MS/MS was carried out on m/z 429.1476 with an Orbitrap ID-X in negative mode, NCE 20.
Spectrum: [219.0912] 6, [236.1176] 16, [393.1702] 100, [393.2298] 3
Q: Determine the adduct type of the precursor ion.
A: [M+Cl]-
Q: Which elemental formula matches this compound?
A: C25H22N4O
Q: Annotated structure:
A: O=C(Cn1ccc2ccccc21)NC(Cc1ccccc1)c1nc2ccccc2[nH]1
